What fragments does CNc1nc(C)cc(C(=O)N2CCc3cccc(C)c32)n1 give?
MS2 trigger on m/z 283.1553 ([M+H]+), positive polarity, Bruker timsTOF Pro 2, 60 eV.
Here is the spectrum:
strong (>30%): 81.0459 95.0614 [C5H7N2+] 117.0584 [C8H7N+] 122.0720 [C6H8N3+] 132.0816 [C9H10N+]
medium (5-30%): 78.0345 [C5H4N+]
Ion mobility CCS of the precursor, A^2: 170.6
